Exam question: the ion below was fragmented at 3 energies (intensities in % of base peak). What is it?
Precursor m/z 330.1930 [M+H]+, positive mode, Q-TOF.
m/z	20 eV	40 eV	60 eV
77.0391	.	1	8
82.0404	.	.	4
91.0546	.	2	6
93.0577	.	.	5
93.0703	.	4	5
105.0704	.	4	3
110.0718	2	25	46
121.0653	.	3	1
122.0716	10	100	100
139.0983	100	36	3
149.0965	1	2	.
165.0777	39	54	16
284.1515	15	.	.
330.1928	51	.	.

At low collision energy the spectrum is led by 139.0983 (C6H11N4+); at high energy, 122.0716 (C6H8N3+) takes over.
1. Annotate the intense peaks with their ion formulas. 284.1515 C15H18N5O+; 165.0777 C7H9N4O+; 139.0983 C6H11N4+; 122.0716 C6H8N3+; 110.0718 C5H8N3+
2. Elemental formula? C17H23N5O2
3. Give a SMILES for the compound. CCOCc1ccc(CNC(=O)NCc2nnc3n2CCC3)cc1
4. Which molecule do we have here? 1-{[4-(ethoxymethyl)phenyl]methyl}-3-({5H,6H,7H-pyrrolo[2,1-c][1,2,4]triazol-3-yl}methyl)urea
